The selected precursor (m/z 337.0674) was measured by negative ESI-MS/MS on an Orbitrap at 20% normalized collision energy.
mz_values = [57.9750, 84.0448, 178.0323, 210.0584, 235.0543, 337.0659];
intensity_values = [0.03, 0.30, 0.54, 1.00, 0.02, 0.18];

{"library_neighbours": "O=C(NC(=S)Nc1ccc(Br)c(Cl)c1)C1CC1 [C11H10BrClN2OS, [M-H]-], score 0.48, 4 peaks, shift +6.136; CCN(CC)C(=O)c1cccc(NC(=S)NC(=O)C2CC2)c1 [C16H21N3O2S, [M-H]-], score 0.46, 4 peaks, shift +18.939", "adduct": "[M-H]-", "neutral_mass": "338.0759", "formula": "C15H18N2O3S2", "groups": "ester; amide; methoxy; thiophene", "smiles": "COC(=O)c1c(NC(=S)NC(=O)C2CC2)sc2c1CCCC2", "name": "methyl 2-{[(cyclopropylcarbonyl)carbamothioyl]amino}-4,5,6,7-tetrahydro-1-benzothiophene-3-carboxylate"}
